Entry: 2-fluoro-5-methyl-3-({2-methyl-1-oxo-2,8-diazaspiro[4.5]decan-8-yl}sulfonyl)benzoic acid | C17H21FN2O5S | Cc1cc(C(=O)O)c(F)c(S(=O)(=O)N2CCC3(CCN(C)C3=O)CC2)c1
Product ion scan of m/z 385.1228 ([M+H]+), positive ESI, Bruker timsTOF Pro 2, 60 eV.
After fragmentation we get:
# mass/charge, rel. int.
112.0763, 100
109.0453, 38
137.0411, 34
139.0873, 13
94.0655, 9
110.0603, 9
83.0294, 8
106.0656, 7
124.0777, 7
96.0815, 7
107.0725, 6
153.0334, 5
98.0606, 5
84.0799, 4
123.0679, 4
83.0732, 4
108.0810, 4
77.0390, 4
95.0740, 3
125.0389, 3
Ion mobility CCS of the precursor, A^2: 183.4
